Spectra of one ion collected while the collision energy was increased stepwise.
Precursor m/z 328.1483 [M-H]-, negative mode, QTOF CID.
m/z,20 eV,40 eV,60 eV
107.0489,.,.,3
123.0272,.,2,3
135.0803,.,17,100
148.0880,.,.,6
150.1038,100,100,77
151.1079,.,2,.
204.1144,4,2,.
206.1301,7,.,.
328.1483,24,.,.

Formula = C18H23N3OS
Smiles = CC(SCc1ccccc1)C(=O)Nc1c2c(nn1C)CCCC2
Name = 2-(benzylsulfanyl)-N-(2-methyl-4,5,6,7-tetrahydro-2H-indazol-3-yl)propanamide
